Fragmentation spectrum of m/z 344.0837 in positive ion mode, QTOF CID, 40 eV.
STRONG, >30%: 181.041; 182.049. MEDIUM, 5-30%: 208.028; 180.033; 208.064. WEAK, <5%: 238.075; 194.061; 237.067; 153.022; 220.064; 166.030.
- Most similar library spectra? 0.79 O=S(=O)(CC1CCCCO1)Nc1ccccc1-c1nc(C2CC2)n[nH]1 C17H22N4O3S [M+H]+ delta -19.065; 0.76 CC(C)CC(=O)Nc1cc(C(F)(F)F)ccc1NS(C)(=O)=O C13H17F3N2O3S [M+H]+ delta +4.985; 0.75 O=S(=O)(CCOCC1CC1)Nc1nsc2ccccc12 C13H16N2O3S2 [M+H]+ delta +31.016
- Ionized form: [M+H]+
- Which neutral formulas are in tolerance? C14H18ClN3O3S (+2.0 ppm), C7H18ClF3N5O3P (-6.9 ppm), C9H15F6N3O2S (-7.3 ppm), C10H19F5NO2PS (-8.8 ppm); 98 CHNOPSFCl formulas within 10 ppm
- Neutral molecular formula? C14H18ClN3O3S
- Report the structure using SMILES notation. CC(C)S(=O)(=O)C(C)C(=O)Nc1nc2cc(Cl)ccc2n1C
